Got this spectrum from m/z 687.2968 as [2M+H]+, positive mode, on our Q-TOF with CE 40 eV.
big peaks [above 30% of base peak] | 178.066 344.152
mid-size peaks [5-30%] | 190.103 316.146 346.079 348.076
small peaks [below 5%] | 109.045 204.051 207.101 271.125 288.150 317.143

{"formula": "C17H18FN5O2", "smiles": "O=C1NCC2C1CCCN2C(=O)c1cn(Cc2cccc(F)c2)nn1", "name": "(4aR,7aS)-1-{1-[(3-fluorophenyl)methyl]-1H-1,2,3-triazole-4-carbonyl}-octahydro-1H-pyrrolo[3,4-b]pyridin-5-one"}
